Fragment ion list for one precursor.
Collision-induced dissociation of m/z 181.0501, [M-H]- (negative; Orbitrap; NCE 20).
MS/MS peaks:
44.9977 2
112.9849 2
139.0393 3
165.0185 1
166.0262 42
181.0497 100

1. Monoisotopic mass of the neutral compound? 182.0579
2. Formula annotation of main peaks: 166.0262 C8H6O4-
3. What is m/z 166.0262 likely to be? C8H6O4-
4. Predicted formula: C9H10O4
5. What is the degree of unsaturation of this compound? 5
6. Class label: Organic oxygen compounds > Organooxygen compounds
7. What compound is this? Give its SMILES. COc1cc(O)cc(O)c1C(C)=O
8. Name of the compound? 1-(2,4-Dihydroxy-6-methoxyphenyl)ethan-1-one
